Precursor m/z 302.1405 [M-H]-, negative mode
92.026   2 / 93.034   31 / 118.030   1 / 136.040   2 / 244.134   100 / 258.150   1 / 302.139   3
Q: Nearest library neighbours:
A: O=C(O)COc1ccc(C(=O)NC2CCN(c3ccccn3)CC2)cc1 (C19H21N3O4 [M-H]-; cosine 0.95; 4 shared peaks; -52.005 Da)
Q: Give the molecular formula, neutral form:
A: C17H21NO4
Q: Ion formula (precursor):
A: C17H20NO4-
Q: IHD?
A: 8
Q: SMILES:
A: O=C(O)COc1ccc(C(=O)NC2CCC=CCCC2)cc1
Q: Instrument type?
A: Bruker timsTOF Pro 2
Q: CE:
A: 20/40/60 eV combined
Q: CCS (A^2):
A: 191.7
